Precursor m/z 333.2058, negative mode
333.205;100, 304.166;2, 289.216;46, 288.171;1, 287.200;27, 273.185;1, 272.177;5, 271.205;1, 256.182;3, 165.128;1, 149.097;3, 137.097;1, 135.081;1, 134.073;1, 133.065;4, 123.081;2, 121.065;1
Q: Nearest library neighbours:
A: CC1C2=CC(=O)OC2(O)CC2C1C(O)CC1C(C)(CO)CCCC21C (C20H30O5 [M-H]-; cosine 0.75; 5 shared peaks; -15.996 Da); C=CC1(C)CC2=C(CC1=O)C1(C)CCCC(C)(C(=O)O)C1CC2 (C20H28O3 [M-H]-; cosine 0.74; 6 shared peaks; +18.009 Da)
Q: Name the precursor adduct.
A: [M-H]-
Q: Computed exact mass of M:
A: 334.2144
Q: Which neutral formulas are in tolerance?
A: C13H27FN6O3 (+0.6 ppm), C14H31N4O3P (-0.9 ppm), C18H29F3O2 (+3.3 ppm), C20H30O4 (-4.0 ppm), C16H26N6O2 (+4.0 ppm); 8 CHNOPSFCl formulas within 5 ppm
Q: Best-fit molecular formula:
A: C20H30O4
Q: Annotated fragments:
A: 289.216 C19H29O2-, 287.200 C19H27O2-, 272.177 C18H24O2-, 133.065 C9H9O-
Q: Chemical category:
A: Naphthofurans
Q: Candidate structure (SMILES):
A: CC1C2=CC(=O)OC2(O)CC2C1CCC1C(C)(C)CCC(O)C21C
Q: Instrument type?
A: Orbitrap ID-X
Q: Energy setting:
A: stepped or merged NCE 20/45/60
